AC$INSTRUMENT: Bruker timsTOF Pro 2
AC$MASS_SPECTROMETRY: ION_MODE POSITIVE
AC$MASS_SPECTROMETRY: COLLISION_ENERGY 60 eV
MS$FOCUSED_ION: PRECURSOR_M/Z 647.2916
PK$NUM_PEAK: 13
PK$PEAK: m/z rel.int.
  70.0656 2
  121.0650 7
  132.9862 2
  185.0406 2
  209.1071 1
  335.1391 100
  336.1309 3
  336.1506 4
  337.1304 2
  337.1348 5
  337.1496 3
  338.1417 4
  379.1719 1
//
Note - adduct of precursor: [2M+Na]+. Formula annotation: C15H24N2O3S. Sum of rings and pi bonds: 5. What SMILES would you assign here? COc1ccc(CN(C)S(=O)(=O)N2CCCC(C)C2)cc1.
